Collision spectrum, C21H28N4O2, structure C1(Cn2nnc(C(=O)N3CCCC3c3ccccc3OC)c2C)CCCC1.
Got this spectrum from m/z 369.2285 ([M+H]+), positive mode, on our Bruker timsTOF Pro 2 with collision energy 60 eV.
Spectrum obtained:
m/z 77.039: 14 <C6H5+> / 79.055: 12 <C6H7+> / 83.086: 100 <C6H11+> / 91.055: 95 <C7H7+> / 103.055: 18 <C8H7+> / 105.071: 22 <C8H9+> / 107.050: 19 <C7H7O+> / 110.036: 10 <C4H4N3O+> / 115.056: 11 <C9H7+> / 116.063: 11 <C9H8+> / 119.050: 10 <C8H7O+> / 121.066: 47 <C8H9O+> / 128.063: 20 <C10H8+> / 129.071: 21 <C10H9+> / 130.077: 14 <C10H10+> / 131.050: 42 <C9H7O+> / 144.058: 10 <C8H6N3+> / 145.066: 14 <C10H9O+> / 146.074: 53 <C8H8N3+> / 161.095: 19.
